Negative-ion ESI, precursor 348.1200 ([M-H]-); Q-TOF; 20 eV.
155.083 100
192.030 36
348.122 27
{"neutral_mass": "349.1260", "formula": "C17H20FN3O2S", "smiles": "CC(C)NC(=O)CCNC(=O)c1cnc(Cc2ccc(F)cc2)s1", "name": "3-({2-[(4-fluorophenyl)methyl]-1,3-thiazol-5-yl}formamido)-N-(propan-2-yl)propanamide"}
